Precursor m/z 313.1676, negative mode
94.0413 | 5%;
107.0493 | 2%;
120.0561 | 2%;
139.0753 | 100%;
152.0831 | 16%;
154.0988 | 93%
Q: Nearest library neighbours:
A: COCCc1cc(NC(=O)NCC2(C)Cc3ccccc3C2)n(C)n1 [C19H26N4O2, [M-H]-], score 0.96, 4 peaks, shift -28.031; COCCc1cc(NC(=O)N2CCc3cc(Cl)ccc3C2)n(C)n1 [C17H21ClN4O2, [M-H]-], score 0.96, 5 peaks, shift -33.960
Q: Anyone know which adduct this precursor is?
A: [M-H]-
Q: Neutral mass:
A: 314.1743
Q: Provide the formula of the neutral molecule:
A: C17H22N4O2
Q: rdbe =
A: 9
Q: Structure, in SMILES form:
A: COCCc1cc(NC(=O)NC2Cc3ccccc3C2)n(C)n1
Q: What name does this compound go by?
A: 1-(2,3-dihydro-1H-inden-2-yl)-3-[3-(2-methoxyethyl)-1-methyl-1H-pyrazol-5-yl]urea
Q: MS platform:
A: Bruker timsTOF Pro 2
Q: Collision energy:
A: 40 eV
Q: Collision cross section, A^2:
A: 189.7
